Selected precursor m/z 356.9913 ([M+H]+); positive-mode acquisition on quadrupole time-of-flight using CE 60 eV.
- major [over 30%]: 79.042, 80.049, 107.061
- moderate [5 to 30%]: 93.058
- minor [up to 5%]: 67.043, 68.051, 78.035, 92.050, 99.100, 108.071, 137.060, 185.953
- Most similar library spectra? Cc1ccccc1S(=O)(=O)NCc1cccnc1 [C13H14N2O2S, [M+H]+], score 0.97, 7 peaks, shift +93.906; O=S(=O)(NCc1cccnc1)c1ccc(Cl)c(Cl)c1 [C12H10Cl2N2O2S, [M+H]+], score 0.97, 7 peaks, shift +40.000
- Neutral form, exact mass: 355.9830
- Elemental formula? C13H13BrN2O3S
- Report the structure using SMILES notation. COc1cc(S(=O)(=O)NCc2cccnc2)ccc1Br
- Substance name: 4-bromo-3-methoxy-N-[(pyridin-3-yl)methyl]benzene-1-sulfonamide
